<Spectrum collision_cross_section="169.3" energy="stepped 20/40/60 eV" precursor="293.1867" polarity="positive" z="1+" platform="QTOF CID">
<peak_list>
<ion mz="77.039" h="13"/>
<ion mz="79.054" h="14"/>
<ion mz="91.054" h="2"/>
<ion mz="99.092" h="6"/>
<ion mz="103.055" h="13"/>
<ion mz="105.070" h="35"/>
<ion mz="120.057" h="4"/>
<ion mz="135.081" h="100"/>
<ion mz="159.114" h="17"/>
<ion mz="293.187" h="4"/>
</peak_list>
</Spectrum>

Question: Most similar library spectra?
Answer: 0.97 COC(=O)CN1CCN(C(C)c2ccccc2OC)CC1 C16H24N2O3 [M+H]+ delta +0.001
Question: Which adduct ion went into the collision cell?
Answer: [M+H]+
Question: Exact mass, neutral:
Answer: 292.1787
Question: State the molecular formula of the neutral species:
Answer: C16H24N2O3
Question: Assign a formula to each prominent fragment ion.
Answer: 159.114 C7H15N2O2+, 135.081 C9H11O+, 120.057 C8H8O+, 105.070 C8H9+, 103.055 C8H7+, 99.092 C5H11N2+, 79.054 C6H7+, 77.039 C6H5+
Question: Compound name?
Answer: 3-{4-[1-(2-methoxyphenyl)ethyl]piperazin-1-yl}propanoic acid
Question: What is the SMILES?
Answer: COc1ccccc1C(C)N1CCN(CCC(=O)O)CC1
